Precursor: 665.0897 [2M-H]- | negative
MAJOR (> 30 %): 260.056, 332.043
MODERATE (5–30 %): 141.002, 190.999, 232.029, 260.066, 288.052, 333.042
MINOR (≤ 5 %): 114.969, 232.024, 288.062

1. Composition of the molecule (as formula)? C13H13F2NO5S
2. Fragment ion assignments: 260.056 C11H12F2NO2S-; 141.002 C6H5O2S-
3. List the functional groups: carboxylic acid, amide, sulfone, benzene ring, pyrrolidine
4. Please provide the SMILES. O=C(O)C1CCCN1C(=O)c1ccc(S(=O)(=O)C(F)F)cc1
5. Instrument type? Bruker timsTOF Pro 2
6. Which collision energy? 40 eV
7. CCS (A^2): 226.9
